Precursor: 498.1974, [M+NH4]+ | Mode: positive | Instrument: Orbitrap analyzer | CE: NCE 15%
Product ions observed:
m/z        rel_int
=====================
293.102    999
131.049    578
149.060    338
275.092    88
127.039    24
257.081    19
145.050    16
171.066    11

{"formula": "C23H28O11", "smiles": "COC(=O)C1=CC(O)C(O)C(OC2OC(COC(=O)C=Cc3ccccc3)C(O)C(O)C2O)C1"}
